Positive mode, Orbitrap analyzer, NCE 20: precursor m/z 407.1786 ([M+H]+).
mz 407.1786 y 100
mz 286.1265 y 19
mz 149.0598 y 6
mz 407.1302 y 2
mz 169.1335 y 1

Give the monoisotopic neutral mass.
406.1715
Formula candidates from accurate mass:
C24H26N2O2S (-0.4 ppm), C18H29Cl2FN4O (+2.7 ppm), C14H27N6O6P (-4.1 ppm); 68 CHNOPSFCl formulas within 5 ppm
Which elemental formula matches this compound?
C24H26N2O2S
Annotate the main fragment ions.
286.1265 C17H20NOS+
What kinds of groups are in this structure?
alcohol; benzene ring; thiazole
Structure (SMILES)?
O=C(N=c1scc(-c2ccc(C3CCCCC3)cc2)n1CCO)c1ccccc1
